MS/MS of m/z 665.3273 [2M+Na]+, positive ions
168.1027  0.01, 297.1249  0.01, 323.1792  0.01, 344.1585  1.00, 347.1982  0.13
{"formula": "C16H23N3O4", "smiles": "CC(C(=O)NC1CCCNC1=O)N1C(=O)C2CCCCC2C1=O", "instrument": "Bruker timsTOF Pro 2", "collision_energy": "40 eV", "ccs": "248.5"}
